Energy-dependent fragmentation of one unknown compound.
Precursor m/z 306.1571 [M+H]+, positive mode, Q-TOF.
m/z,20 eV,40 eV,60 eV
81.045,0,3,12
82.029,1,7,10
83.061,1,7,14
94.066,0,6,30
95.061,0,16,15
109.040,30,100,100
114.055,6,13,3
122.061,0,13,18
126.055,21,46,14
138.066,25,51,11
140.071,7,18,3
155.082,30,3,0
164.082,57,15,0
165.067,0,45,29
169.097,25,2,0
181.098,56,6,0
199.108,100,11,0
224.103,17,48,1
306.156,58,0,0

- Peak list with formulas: 224.103 C10H14N3O3+, 181.098 C9H13N2O2+, 169.097 C8H13N2O2+, 165.067 C8H9N2O2+, 164.082 C8H10N3O+, 155.082 C7H11N2O2+, 140.071 C7H10NO2+, 138.066 C6H8N3O+
- What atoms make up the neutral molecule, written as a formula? C14H19N5O3
- Predicted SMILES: CNC(=O)C1CC(=O)N(C2CN(C(=O)c3ccnn3C)C2)C1
- Structure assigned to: N-methyl-1-[1-(1-methyl-1H-pyrazole-5-carbonyl)azetidin-3-yl]-5-oxopyrrolidine-3-carboxamide
